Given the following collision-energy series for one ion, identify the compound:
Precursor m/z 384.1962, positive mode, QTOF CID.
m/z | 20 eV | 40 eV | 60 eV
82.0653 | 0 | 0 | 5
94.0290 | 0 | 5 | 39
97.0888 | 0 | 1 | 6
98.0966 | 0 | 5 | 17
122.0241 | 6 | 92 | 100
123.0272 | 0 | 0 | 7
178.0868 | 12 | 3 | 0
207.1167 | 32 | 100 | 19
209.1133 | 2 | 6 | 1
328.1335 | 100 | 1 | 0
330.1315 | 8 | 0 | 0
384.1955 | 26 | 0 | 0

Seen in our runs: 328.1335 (C14H22N3O4S+) tops the low-energy scan, 122.0241 (C6H4NO2+) tops the high-energy scan.
Question: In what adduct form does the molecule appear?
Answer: [M+H]+
Question: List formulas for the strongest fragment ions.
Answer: 328.1335 C14H22N3O4S+; 178.0868 C10H12NO2+; 122.0241 C6H4NO2+; 98.0966 C6H12N+; 94.0290 C5H4NO+
Question: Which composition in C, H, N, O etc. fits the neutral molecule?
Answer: C18H29N3O4S
Question: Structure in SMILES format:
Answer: C(C1CCCN(C(=O)c2cccnc2OCC(C)C)C1)N(C)S(C)(=O)=O
